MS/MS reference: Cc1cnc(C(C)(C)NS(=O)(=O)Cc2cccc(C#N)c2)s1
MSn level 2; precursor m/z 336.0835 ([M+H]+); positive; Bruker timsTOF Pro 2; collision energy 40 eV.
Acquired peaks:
140.0532  100%
73.0106  9%
142.0489  5%
100.0216  4%
CCS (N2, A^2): 170.6
